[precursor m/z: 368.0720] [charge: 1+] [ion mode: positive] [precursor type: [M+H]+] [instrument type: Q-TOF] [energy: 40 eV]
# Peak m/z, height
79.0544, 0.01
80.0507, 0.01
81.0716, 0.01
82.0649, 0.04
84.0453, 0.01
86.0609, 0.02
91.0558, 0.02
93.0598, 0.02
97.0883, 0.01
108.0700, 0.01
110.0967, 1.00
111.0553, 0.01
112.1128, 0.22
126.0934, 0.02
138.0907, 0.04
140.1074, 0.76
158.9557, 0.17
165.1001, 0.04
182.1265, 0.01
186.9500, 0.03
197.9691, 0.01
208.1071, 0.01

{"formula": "C14H18BrN5O2", "rdbe": "8", "groups": "tertiary amine; piperidine; morpholine; pyrazole; aryl bromide", "name": "5-[(4-bromo-1H-pyrazol-1-yl)methyl]-3-[(3R)-octahydropyrido[2,1-c][1,4]oxazin-3-yl]-1,2,4-oxadiazole", "smiles": "Brc1cnn(Cc2nc(C3CN4CCCCC4CO3)no2)c1"}
